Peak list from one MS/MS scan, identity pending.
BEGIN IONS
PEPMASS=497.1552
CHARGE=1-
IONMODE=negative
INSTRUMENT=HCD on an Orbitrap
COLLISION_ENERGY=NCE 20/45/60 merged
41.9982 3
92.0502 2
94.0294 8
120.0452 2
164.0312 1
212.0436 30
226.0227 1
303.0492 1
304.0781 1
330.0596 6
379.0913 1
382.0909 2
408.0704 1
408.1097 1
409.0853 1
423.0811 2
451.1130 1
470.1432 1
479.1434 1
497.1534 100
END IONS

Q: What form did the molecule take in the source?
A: [M-H]-
Q: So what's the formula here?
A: C24H21F3N6O3
Q: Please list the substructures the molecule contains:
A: amide, pyridine, pyrazole, trifluoromethyl
Q: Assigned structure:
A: CCOCCn1cc(C(=O)Nc2ccc(-n3nc(-c4cccnc4)cc3C(F)(F)F)cn2)ccc1=O
